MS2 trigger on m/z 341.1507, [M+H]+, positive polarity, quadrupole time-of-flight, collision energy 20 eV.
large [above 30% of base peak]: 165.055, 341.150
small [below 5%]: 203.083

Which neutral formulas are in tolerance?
C18H25ClO4 (-2.1 ppm), C19H20N2O4 (+3.3 ppm), C13H21N6O3P (+6.3 ppm), C16H30ClFS2 (-8.0 ppm); 61 CHNOPSFCl formulas within 10 ppm
What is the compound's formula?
C19H20N2O4
Assigned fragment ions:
165.055 C9H9O3+
The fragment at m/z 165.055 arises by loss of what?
C10H12N2O
Proposed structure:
COc1ccc(OC)c(C(=O)N2CCCc3c(C(N)=O)cccc32)c1
